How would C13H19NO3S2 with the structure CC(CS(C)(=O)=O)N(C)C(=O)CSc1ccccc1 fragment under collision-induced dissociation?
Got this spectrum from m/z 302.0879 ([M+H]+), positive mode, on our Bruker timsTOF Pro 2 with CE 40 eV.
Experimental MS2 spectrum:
TALL (over 30%): [123.027 152.075]
MEDIUM (5 to 30%): [95.017]
SHORT (up to 5%): [72.081 77.039 113.084 121.032]
